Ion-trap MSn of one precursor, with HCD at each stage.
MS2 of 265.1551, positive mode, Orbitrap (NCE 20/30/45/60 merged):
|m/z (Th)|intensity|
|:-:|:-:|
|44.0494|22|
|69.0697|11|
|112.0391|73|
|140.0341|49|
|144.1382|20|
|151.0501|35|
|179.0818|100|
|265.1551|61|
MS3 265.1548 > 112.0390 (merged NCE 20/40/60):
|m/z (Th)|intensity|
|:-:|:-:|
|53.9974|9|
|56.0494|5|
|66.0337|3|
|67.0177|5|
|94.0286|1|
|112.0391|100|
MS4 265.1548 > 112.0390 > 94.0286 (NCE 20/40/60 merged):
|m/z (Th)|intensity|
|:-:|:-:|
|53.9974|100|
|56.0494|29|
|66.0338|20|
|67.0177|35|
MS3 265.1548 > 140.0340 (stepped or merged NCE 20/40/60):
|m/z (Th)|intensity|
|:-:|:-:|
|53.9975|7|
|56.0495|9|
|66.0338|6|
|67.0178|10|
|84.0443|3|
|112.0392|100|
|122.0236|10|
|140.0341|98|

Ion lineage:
C14H21N2O3+ -(C9H15NO)-> C5H6NO2+ -(H2O)-> C5H4NO+
- Which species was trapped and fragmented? [M+H]+
- So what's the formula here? C14H20N2O3
- Identify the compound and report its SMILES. CC(C)C1CN(C(=O)c2ncccc2O)CCCO1
- Annotated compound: 2-[2-(propan-2-yl)-1,4-oxazepane-4-carbonyl]pyridin-3-ol
